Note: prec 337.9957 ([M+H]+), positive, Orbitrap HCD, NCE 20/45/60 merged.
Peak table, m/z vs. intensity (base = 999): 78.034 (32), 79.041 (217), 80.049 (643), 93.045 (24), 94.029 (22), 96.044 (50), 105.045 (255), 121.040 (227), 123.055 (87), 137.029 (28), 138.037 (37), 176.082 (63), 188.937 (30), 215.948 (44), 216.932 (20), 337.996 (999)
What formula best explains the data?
C13H12BrN3OS
In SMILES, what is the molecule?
CCC(=NNC(=O)c1cccnc1)c1ccc(Br)s1
